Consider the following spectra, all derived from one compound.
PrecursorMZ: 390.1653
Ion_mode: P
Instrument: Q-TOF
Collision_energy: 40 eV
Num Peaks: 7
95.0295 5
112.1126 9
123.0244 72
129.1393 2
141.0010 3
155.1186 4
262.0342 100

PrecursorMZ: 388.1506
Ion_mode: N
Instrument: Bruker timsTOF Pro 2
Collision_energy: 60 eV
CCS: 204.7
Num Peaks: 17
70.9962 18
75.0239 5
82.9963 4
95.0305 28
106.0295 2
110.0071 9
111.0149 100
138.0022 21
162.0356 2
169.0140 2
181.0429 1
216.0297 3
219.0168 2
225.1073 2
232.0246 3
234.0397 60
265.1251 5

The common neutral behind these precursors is 389.1580 from 390.1653 as [M+H]+, 389.1579 from 388.1506 as [M-H]-.
Best-fit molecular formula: C20H24FN3O2S. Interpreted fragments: from the [M-H]- precursor, 234.0397 C12H9FNOS-; 138.0022 C6H4NOS-; 111.0149 C5H5NS-; 110.0071 C5H4NS-; 95.0305 C6H4F-. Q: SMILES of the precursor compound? Cc1cc(NC(=O)c2cccc(F)c2)sc1C(=O)NCCC1CCCNC1.
